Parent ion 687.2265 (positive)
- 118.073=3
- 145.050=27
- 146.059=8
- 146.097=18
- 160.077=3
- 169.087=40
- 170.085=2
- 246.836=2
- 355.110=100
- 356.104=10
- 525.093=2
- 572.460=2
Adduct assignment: [2M+Na]+. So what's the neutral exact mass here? 332.1195. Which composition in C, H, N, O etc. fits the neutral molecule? C17H20N2O3S. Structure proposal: CCOc1ccc(S(=O)(=O)N2CCC(C)c3ccccc32)cn1. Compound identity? 1-[(6-ethoxypyridin-3-yl)sulfonyl]-4-methyl-1,2,3,4-tetrahydroquinoline. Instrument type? Bruker timsTOF Pro 2. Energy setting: 60 eV. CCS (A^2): 264.3.
